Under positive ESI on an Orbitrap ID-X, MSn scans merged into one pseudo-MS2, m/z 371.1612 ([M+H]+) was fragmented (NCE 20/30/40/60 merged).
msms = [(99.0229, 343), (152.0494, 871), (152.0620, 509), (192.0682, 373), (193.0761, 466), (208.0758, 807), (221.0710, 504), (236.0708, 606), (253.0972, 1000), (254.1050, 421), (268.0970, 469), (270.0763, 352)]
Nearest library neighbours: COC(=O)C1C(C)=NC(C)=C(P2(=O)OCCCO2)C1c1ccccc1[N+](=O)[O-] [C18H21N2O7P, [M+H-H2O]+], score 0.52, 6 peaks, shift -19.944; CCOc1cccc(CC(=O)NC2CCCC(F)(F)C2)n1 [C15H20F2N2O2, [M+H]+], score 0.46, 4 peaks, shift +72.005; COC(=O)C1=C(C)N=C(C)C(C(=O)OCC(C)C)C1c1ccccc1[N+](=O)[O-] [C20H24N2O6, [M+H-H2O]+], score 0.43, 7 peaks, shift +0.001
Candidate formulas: C13H19F5N6O (-0.3 ppm), C18H27O6P (-1.6 ppm), C20H22N2O5 (+2.8 ppm), C12H26N4O7S (+4.6 ppm); 43 CHNOPSFCl formulas within 5 ppm
MolecularFormula: C20H22N2O5
Best-matching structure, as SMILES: COC(=O)c1c(C)nc(C)c(C(=O)OCC(C)C)c1-c1ccccc1N=O
What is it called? Dehydronitrosonisoldipine
